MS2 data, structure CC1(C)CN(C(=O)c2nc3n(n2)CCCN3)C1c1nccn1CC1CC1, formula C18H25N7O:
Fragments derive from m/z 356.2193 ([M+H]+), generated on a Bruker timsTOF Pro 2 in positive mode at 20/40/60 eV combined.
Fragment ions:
Product m/z	Height
123.031	0.03
123.092	0.30
135.092	0.02
151.062	0.29
177.139	1.00
180.088	0.03
356.220	0.02
Ion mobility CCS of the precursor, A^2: 191.5
